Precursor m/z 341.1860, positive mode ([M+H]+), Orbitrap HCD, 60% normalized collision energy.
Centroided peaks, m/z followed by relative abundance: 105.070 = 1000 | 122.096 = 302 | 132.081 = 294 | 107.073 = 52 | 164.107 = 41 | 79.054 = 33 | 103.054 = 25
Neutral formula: C20H24N2O3. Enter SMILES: c1cc(C)cc(NC(=O)CC(NCCc2ccccc2)C(=O)O)c1C.
